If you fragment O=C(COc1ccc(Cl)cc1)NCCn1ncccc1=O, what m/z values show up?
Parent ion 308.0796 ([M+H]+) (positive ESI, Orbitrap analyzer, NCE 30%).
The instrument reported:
* 44.0493 : 0.04 <C2H6N+>
* 85.0518 : 0.24 <C4H7NO+>
* 123.0549 : 0.38 <C6H7N2O+>
* 141.0099 : 0.05 <C7H6ClO+>
* 212.0473 : 1.00 <C10H11ClNO2+>
